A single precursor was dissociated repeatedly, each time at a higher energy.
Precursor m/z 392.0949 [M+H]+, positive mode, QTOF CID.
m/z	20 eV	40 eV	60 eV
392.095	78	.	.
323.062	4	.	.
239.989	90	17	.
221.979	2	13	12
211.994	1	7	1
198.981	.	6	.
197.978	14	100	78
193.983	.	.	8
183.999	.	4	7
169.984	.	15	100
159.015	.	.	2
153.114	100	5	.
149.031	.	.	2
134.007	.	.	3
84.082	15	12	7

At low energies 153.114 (C7H13N4+) dominates the spectrum; 169.984 (C7H5ClNS+) does so at high energies.
1. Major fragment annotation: 239.989 C10H7ClNO2S+; 221.979 C10H5ClNOS+; 197.978 C8H5ClNOS+; 169.984 C7H5ClNS+; 153.114 C7H13N4+; 84.082 C5H10N+
2. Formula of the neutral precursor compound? C17H18ClN5O2S
3. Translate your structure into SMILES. O=C1Nc2cc(Cl)ccc2SC1CC(=O)N1CCC(n2cncn2)CC1
